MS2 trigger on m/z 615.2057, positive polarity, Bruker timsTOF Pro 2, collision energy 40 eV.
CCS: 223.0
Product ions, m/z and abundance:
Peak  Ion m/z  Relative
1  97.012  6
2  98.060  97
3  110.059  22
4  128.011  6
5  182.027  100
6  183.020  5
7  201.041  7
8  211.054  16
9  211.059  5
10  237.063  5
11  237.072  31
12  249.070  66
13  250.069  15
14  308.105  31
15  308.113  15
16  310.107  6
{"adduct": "[2M+H]+", "formula": "C14H17N3O3S", "smiles": "CC(=O)NCc1ccc(C(=O)NCc2c(C)noc2C)s1"}
